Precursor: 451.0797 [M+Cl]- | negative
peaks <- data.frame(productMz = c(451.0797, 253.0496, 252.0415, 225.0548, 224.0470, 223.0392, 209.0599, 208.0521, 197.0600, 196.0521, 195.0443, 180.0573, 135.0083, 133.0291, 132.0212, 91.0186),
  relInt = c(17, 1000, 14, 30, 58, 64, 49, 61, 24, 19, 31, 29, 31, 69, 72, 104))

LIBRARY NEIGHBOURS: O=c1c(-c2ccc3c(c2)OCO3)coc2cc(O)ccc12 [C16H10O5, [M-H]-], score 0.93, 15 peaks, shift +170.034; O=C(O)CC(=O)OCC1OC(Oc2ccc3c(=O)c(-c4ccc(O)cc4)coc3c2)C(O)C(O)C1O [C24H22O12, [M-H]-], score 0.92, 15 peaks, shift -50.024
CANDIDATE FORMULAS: C21H20O9 (-1.0 ppm), C18H12N10O3 (+2.2 ppm), C12H26Cl2F3N4O2P (-4.7 ppm); 119 CHNOPSFCl formulas within 5 ppm
FORMULA: C21H20O9
FRAGMENTS: 253.0496 C15H9O4-; 132.0212 C8H4O2-; 91.0186 C6H3O-
NP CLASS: Shikimates and Phenylpropanoids > Isoflavonoids
SMILES: O=c1c(-c2ccc(O)cc2)coc2cc(OC3OC(CO)C(O)C(O)C3O)ccc12
NAME: Daidzin
MAIN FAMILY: Fabaceae
INSTRUMENT: Orbitrap ID-X, MSn scans merged into one pseudo-MS2
COLLISION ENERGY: NCE 15/20/40/60 merged
